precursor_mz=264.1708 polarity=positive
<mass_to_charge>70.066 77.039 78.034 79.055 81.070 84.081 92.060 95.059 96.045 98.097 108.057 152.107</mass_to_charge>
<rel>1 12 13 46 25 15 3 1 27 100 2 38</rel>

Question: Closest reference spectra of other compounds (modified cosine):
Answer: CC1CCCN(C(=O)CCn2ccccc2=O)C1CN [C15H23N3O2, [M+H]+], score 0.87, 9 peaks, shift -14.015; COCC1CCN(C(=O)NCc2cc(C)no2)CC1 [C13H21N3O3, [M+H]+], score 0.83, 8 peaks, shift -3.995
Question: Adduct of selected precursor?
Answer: [M+H]+
Question: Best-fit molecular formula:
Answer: C14H21N3O2
Question: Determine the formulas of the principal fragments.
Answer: 152.107 C9H14NO+, 98.097 C6H12N+, 79.055 C6H7+
Question: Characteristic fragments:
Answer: 84.081 = tetrahydropyridinium (piperidine type)
Question: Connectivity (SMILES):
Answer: NCC1CCCCN1C(=O)CCn1ccccc1=O
Question: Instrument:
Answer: Bruker timsTOF Pro 2
Question: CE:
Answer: 60 eV
Question: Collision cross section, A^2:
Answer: 155.5
